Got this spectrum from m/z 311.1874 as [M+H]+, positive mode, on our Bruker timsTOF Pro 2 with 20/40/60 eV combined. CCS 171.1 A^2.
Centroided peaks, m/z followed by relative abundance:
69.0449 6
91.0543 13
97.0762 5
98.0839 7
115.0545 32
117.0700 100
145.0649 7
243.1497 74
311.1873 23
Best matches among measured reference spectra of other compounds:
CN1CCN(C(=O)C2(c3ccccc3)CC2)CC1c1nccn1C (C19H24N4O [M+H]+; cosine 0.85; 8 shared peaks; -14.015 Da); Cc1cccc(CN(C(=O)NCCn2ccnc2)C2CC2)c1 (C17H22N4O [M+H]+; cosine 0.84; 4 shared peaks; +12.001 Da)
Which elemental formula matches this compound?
C18H22N4O
Identify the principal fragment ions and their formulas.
243.1497 C15H19N2O+, 145.0649 C10H9O+, 117.0700 C9H9+, 115.0545 C9H7+, 98.0839 C5H10N2+, 97.0762 C5H9N2+, 91.0543 C7H7+, 69.0449 C3H5N2+
Write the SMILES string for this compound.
CN1CCN(C(=O)C2(c3ccccc3)CC2)CC1c1ncc[nH]1
